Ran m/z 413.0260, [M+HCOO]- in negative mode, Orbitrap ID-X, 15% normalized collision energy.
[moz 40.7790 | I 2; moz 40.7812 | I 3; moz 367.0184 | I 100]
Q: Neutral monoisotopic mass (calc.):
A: 368.0273
Q: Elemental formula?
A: C17H13BrN4O
Q: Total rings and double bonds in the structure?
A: 13
Q: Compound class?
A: Organoheterocyclic compounds > Diazanaphthalenes > Benzodiazines
Q: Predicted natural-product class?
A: Alkaloids; Anthranilic acid alkaloids; Acridone alkaloids
Q: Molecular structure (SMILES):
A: C=CC(=O)Nc1ccc2ncnc(Nc3cccc(Br)c3)c2c1
